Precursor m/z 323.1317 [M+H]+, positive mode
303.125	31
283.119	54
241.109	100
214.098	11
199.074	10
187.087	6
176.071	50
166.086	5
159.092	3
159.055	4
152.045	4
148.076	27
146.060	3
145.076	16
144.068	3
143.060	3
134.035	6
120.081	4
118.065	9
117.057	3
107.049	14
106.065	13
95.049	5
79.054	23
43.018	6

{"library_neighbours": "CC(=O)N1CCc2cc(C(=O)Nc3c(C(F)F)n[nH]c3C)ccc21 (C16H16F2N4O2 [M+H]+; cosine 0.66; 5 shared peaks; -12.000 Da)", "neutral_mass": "322.1241", "formula": "C15H16F2N4O2", "fragments": "303.125 C15H16FN4O2+, 283.119 C15H15N4O2+, 241.109 C13H13N4O+, 214.098 C12H12N3O+, 176.071 C10H10NO2+, 148.076 C9H10NO+, 145.076 C9H9N2+, 106.065 C7H8N+", "rdbe": "9", "smiles": "CC(=O)Nc1cc(C(=O)Nc2cnn(C)c2C(F)F)ccc1C", "instrument": "Orbitrap ID-X, MSn scans merged into one pseudo-MS2", "collision_energy": "NCE 15/20/40/60 merged"}
